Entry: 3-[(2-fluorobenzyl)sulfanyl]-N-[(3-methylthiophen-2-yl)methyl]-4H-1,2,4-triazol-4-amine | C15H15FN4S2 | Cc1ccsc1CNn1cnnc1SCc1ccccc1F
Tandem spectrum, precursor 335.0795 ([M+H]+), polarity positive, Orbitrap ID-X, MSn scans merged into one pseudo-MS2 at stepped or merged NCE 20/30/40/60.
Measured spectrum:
**MINOR (0-5%)** 63.0229 41.0386 92.0493 59.0291 67.0416 93.0571 98.0183
**INTERMEDIATE (5-30%)** 210.0496 83.0291 57.0135 110.0599 65.0385 82.0650 97.0105 99.0261 335.0792
**DOMINANT (30-100%)** 126.0371 109.0446 85.0105 44.9794
